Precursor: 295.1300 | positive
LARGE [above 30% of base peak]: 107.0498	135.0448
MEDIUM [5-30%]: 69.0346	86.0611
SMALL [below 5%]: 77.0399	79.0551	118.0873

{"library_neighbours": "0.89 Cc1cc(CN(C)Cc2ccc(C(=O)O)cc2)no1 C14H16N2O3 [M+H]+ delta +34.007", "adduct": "[M+H]+", "formula": "C14H18N2O5", "fragments": "135.0448 C8H7O2+; 107.0498 C7H7O+; 86.0611 C4H8NO+; 77.0399 C6H5+; 69.0346 C4H5O+", "diagnostic_ions": "77.0399 = phenyl", "groups": "carboxylic acid, methoxy, urea, benzene ring", "smiles": "COC1COCC1NC(=O)NCc1ccc(C(=O)O)cc1", "instrument": "Bruker timsTOF Pro 2", "collision_energy": "40 eV"}
